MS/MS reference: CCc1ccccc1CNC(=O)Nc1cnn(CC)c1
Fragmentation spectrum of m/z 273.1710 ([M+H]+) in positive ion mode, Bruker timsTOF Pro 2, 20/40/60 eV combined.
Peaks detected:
**intense** 110.035 [C4H4N3O+] / 138.067 [C6H8N3O+] / 273.172 [C15H21N4O+]
**moderate** 91.055 [C7H7+] / 117.071 [C9H9+] / 119.086 [C9H11+]
**faint** 82.040 [C3H4N3+] / 112.087 [C5H10N3+]
Ion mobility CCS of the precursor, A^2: 172.6
